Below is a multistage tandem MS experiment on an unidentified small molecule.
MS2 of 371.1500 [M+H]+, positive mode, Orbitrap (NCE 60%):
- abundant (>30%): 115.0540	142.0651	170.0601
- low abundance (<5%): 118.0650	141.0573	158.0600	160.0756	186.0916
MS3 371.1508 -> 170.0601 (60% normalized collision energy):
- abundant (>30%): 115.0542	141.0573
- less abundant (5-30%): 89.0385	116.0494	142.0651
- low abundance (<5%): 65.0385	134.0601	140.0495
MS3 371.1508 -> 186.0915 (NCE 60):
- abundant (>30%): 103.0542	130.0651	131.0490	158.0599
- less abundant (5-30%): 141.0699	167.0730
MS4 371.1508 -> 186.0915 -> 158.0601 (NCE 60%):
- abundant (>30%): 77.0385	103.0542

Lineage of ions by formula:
C22H19N4O2+ -(C11H11N3O)-> C11H8NO+
Predicted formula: C22H18N4O2
Structure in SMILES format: Cn1nc(-c2ccccc2NC(=O)c2ccc(-n3cccc3)cc2)ccc1=O
